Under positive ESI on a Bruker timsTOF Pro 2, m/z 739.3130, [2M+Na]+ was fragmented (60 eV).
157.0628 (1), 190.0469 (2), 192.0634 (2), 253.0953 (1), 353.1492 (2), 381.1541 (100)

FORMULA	C18H22N4O4
RDBE	10
SMILES	COC1COCC1n1cc(C(=O)N2CC(CO)(c3ccccc3)C2)nn1
